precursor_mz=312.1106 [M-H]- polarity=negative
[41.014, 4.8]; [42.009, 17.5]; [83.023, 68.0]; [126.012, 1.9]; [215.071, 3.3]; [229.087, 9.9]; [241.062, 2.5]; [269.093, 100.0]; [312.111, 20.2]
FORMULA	C15H15N5O3
PRECURSOR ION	C15H14N5O3-
FRAGMENTS	229.087 C14H13O3-, 215.071 C13H11O3-, 83.023 CHN5-
RDBE	11
SMILES	CCOC(=O)c1ccc(-c2ccc(CNc3nn[nH]n3)o2)cc1
INSTRUMENT	Orbitrap ID-X
COLLISION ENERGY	NCE 30
